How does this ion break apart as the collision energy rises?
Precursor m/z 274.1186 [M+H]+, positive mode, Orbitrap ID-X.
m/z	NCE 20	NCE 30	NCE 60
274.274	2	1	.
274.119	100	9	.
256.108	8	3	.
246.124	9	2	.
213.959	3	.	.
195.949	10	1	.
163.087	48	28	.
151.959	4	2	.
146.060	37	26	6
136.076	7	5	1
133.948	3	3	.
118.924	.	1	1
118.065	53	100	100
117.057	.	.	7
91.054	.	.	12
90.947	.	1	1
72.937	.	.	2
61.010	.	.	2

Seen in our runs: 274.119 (C14H16N3O3+) tops the low-energy scan, 118.065 (C8H8N+) tops the high-energy scan.
FRAGMENTS: 163.087 C9H11N2O+, 146.060 C9H8NO+, 118.065 C8H8N+, 91.054 C7H7+
FORMULA: C14H15N3O3
SMILES: O=C1CCC(NC(=O)C2CCc3cccnc32)C(=O)N1
